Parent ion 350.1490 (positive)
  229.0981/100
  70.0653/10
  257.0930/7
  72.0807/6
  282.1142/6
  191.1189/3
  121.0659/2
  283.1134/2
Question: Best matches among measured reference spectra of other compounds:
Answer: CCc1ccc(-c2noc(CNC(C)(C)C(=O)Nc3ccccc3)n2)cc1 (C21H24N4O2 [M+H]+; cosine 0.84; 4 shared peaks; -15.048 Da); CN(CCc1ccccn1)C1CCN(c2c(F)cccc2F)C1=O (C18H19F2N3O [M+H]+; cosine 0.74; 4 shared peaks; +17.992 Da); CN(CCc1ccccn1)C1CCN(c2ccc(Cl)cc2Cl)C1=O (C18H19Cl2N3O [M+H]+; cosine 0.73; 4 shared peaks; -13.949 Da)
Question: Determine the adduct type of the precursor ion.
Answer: [M+H]+
Question: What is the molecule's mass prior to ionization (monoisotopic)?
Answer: 349.1426
Question: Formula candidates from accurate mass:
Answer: C12H23N5O5S (-0.8 ppm), C10H25FN3O7P (+0.9 ppm), C20H19N3O3 (-2.6 ppm), C12H23F4N3O2S (-8.6 ppm); 64 CHNOPSFCl formulas within 10 ppm
Question: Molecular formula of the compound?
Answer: C20H19N3O3
Question: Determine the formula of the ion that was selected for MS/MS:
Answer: C20H20N3O3+
Question: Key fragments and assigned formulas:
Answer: 257.0930 C14H13N2O3+; 229.0981 C13H13N2O2+; 191.1189 C11H15N2O+; 72.0807 C4H10N+; 70.0653 C4H8N+
Question: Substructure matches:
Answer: amide, benzene ring, pyrrolidine
Question: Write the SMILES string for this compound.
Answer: c1(NC(=O)C2CCCN2C(=O)Cc2noc3ccccc23)ccccc1
Question: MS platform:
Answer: Bruker timsTOF Pro 2
Question: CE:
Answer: 20 eV
Question: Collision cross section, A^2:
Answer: 182.9
